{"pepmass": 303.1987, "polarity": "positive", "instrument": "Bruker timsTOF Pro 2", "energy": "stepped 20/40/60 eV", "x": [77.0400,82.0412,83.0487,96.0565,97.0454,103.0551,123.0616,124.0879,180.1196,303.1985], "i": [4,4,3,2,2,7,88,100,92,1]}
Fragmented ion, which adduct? [M+H]+. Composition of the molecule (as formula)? C17H23FN4. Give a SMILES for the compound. Cc1ccc(F)c(CNC(C)(C)c2nnc3n2CCCC3)c1.
